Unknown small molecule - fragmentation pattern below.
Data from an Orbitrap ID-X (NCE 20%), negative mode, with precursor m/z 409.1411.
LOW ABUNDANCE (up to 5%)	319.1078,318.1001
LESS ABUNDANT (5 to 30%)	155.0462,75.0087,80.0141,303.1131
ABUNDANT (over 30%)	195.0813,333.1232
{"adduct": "[M-H]-", "neutral_mass": "410.1478", "precursor_ion": "C22H21N2O6-", "fragments": "333.1232 C20H17N2O3-; 195.0813 C14H11O-; 155.0462 C6H7N2O3-", "formula": "C22H22N2O6", "rdbe": "13", "class": "Benzene and substituted derivatives / Diphenylmethanes", "groups": "carboxylic acid, methoxy, benzene ring, pyrimidine", "name": "Darusentan", "smiles": "COc1cc(OC)nc(OC(C(=O)O)C(OC)(c2ccccc2)c2ccccc2)n1"}
